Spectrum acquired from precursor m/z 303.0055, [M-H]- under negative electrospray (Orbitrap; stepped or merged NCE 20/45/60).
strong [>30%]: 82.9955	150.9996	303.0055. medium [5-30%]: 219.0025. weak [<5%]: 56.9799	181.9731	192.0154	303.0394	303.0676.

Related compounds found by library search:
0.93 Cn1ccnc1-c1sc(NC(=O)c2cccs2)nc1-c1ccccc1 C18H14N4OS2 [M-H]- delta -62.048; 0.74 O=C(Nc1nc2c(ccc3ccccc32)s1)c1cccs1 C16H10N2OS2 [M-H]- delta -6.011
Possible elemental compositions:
C7H13ClN2O7S (-1.4 ppm), C11H5ClF4N4 (-3.7 ppm), C14H9FN2OS2 (-4.1 ppm); 38 CHNOPSFCl formulas within 5 ppm
Suggest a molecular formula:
C14H9FN2OS2
Product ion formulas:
192.0154 C9H5FN2S-, 82.9955 C4H3S-
Groups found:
amide, benzene ring, thiophene, thiazole, aryl fluoride
Translate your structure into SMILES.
O=C(Nc1nc(-c2ccc(F)cc2)cs1)c1cccs1
